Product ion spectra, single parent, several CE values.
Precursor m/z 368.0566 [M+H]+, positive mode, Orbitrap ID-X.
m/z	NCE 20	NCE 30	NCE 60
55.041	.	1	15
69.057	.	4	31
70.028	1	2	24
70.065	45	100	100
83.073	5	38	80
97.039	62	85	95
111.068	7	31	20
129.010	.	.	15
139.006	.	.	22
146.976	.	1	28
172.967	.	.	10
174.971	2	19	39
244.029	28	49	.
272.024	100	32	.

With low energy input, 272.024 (C12H12Cl2NO2+) is the prominent product ion; with high energy input, 70.065 (C4H8N+) is.
- Identify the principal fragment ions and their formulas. 272.024 C12H12Cl2NO2+; 244.029 C11H12Cl2NO+; 174.971 C7H5Cl2O+; 146.976 C6H5Cl2+; 129.010 C6H6ClO+; 111.068 C6H9NO+; 97.039 C4H5N2O+; 83.073 C5H9N+
- What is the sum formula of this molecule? C16H15Cl2N3O3
- Structure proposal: O=C(COc1ccc(Cl)cc1Cl)N1CCC(Oc2ccncn2)C1
